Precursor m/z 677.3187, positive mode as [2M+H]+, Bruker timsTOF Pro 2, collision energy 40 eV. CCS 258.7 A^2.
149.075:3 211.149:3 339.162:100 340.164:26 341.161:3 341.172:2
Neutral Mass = 338.1543
Formula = C19H19FN4O
Smiles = Cc1nc2cc(C(=O)N(C)C(c3ccc(F)cc3)C3CC3)cnc2[nH]1
Name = N-[cyclopropyl(4-fluorophenyl)methyl]-N,2-dimethyl-3H-imidazo[4,5-b]pyridine-6-carboxamide
